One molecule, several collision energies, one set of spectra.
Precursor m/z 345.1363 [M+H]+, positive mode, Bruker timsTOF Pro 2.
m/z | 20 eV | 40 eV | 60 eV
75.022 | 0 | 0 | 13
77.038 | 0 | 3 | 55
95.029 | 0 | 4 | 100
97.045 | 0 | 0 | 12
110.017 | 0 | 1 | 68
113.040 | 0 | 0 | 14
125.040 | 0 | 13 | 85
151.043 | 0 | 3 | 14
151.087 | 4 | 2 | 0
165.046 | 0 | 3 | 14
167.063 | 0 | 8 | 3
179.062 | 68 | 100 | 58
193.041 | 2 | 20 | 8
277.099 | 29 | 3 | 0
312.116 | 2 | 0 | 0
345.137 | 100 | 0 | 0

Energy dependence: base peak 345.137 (C17H18FN4O3+) at low CE -> 95.029 (C6H4F+) at high CE.
Can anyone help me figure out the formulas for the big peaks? 277.099 C14H14FN2O3+, 193.041 C9H6FN2O2+, 179.062 C9H8FN2O+, 165.046 C8H6FN2O+, 125.040 C7H6FO+, 113.040 C6H6FO+, 97.045 C6H6F+, 95.029 C6H4F+. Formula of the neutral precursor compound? C17H17FN4O3. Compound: 3-(4-fluoro-3-methoxyphenyl)-5-[(2S,3S)-3-[(1H-imidazol-1-yl)methyl]oxolan-2-yl]-1,2,4-oxadiazole. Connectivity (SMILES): COc1cc(-c2noc(C3OCCC3Cn3ccnc3)n2)ccc1F.
